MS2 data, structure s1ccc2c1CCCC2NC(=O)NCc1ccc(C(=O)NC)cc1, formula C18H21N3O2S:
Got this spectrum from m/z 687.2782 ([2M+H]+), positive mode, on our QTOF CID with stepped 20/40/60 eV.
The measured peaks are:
Peak m/z	137.0424	148.0765	191.0824	208.1084
Intensity	100	7	23	65
label	C8H9S+	C9H10NO+	C10H11N2O2+	C10H14N3O2+
CCS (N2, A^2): 254.0
